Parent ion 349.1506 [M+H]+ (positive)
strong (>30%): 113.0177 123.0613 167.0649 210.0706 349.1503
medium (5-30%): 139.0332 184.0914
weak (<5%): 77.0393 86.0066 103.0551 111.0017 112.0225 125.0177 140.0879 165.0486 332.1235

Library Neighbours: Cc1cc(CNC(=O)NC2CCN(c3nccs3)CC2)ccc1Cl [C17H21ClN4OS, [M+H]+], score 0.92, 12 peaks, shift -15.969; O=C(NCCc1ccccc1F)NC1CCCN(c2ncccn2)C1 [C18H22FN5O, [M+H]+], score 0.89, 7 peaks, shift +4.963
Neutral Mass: 348.1420
Candidate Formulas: C17H21FN4OS (+3.8 ppm), C13H26F2O6S (+4.3 ppm), C12H21F5N4S (+7.5 ppm); 69 CHNOPSFCl formulas within 10 ppm
Formula: C17H21FN4OS
Fragments: 123.0613 C8H8F+
Smiles: Cc1ccc(CNC(=O)NC2CCN(c3nccs3)CC2)cc1F
Instrument: Bruker timsTOF Pro 2
Collision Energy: stepped 20/40/60 eV
